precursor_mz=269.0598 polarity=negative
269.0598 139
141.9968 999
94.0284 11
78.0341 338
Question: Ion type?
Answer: [M-H]-
Question: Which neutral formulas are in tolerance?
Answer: C11H14N2O4S (-1.3 ppm), C11H20ClFS2 (-3.0 ppm), C11H11F5O2 (-3.1 ppm), C13H15ClO4 (+4.4 ppm), C17H9F3 (+5.3 ppm); 38 CHNOPSFCl formulas within 10 ppm
Question: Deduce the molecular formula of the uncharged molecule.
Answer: C11H14N2O4S
Question: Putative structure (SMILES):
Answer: CC1CCC(C(=O)O)N1S(=O)(=O)c1cccnc1
Question: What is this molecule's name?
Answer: rac-(2R,5R)-5-methyl-1-(pyridine-3-sulfonyl)pyrrolidine-2-carboxylic acid
Question: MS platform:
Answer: Bruker timsTOF Pro 2
Question: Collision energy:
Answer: stepped 20/40/60 eV
Question: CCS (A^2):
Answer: 156.3
